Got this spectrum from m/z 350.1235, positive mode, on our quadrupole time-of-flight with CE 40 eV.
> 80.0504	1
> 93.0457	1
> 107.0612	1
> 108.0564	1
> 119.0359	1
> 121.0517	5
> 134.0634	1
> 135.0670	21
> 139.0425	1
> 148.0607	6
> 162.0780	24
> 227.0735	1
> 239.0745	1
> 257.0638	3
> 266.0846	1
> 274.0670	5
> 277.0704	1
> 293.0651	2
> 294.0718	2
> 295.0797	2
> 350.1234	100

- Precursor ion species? [M+H]+
- Exact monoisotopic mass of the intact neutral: 349.1150
- Give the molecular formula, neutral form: C16H14F3N5O
- Looking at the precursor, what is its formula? C16H15F3N5O+
- Suggested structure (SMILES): FC(F)(F)c1ccccc1C1CN(c2ncnc3[nH]ncc23)CCO1
